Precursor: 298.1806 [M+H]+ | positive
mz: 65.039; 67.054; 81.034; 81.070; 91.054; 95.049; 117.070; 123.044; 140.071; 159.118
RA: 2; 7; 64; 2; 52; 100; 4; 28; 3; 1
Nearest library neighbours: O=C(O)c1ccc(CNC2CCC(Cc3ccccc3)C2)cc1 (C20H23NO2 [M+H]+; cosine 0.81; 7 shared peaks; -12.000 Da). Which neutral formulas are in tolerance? C19H23NO2 (+1.5 ppm), C14H23F4NO (+5.9 ppm), C12H28FN3S2 (+8.3 ppm); 20 CHNOPSFCl formulas within 10 ppm. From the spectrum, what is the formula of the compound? C19H23NO2. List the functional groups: amide, benzene ring, furan. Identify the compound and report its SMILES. O=C(CCc1ccoc1)NC1(Cc2ccccc2)CCCC1. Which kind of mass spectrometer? Bruker timsTOF Pro 2. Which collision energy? 40 eV. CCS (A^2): 166.2.
